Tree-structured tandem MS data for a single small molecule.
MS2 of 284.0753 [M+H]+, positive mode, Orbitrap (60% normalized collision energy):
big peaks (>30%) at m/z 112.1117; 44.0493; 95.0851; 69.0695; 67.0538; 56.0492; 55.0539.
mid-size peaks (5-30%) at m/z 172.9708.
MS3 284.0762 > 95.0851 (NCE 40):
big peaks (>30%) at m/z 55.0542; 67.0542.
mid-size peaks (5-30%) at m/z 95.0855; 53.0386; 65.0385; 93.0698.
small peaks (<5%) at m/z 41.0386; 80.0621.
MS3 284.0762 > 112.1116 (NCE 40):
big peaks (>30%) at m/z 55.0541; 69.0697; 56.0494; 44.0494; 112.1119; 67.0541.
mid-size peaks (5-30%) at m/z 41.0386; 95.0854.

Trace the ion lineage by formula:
C12H19BrN3+ -(C5H8BrN3)-> C7H11+
C12H19BrN3+ -(C5H5BrN2)-> C7H14N+
FORMULA	C12H18BrN3
SMILES	CC1CCC(CNc2ccc(Br)cn2)NC1
